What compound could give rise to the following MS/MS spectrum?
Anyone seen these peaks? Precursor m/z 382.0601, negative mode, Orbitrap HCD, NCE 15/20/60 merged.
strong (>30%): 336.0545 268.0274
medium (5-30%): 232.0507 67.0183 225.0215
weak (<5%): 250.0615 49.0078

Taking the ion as [M+HCOO]-, the neutral mass is 382.0601 - 44.9982 = 337.0619 Da.
45 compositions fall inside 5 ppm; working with C18H12ClN3O2 (+0.3 ppm; RDBE 14).
What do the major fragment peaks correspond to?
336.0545 C18H11ClN3O2-, loss of formic acid from the adduct (CH2O2)
268.0274 C14H7ClN3O-, loss of C5H6O3
232.0507 C14H6N3O-, loss of C5H7ClO3
225.0215 C13H6ClN2-, loss of C6H7NO4
67.0183 C4H3O-, loss of C15H10ClN3O3
We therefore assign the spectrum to O=C(Nc1ccc(Cl)c(-c2nc3ccccc3[nH]2)c1)c1ccco1, a compound of formula C18H12ClN3O2.
